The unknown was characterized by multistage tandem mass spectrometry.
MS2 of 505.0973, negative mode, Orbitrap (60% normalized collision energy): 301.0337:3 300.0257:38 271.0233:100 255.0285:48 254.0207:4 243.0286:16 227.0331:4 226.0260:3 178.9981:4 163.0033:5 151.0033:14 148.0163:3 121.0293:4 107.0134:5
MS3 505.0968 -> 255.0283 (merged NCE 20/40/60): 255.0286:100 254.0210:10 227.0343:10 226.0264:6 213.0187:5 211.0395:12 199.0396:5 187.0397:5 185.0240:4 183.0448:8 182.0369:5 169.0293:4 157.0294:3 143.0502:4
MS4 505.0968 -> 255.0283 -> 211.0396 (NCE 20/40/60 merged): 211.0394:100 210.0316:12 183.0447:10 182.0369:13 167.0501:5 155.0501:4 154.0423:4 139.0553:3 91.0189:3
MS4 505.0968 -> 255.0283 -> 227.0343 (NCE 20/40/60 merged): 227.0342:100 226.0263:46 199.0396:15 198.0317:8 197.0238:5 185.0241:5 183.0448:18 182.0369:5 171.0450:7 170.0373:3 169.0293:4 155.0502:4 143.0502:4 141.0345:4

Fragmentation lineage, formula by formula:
C23H21O13- -(C9H14O8)-> C14H7O5- -(CO2)-> C13H7O3-
C23H21O13- -(C9H14O8)-> C14H7O5- -(CO)-> C13H7O4-
Give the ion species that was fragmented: [M-H]-. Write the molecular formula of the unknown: C23H22O13. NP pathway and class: Shikimates and Phenylpropanoids > Flavonoids. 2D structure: CC(=O)OCC1OC(Oc2c(-c3ccc(O)c(O)c3)oc3cc(O)cc(O)c3c2=O)C(O)C(O)C1O. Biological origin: Morus alba, Consolida oliveriana, Morus indica, Morus bombycis and 1 more.
